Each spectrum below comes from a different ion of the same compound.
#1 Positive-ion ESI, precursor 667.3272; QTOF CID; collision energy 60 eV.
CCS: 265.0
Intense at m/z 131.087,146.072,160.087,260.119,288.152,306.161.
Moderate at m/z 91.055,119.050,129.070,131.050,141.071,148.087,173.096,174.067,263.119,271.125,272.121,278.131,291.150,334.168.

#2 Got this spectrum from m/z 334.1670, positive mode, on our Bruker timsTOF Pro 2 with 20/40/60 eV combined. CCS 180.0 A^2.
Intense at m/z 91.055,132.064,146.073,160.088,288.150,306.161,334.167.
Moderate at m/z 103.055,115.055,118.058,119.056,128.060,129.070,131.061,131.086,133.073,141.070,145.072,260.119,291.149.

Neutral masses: 333.1600 from 667.3272 as [2M+H]+; 333.1597 from 334.1670 as [M+H]+.
Suggest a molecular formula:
C19H19N5O
Assign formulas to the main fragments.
from the [M+H]+ precursor, 141.070 C11H9+; 131.086 C10H11+; 129.070 C10H9+; 115.055 C9H7+; 91.055 C7H7+
Structural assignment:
c1ccc2c(c1)COC21CCN(c2nnnn2-c2ccc(C)cc2)C1
What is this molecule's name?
1'-[1-(4-methylphenyl)-1H-1,2,3,4-tetrazol-5-yl]-3H-spiro[2-benzofuran-1,3'-pyrrolidine]
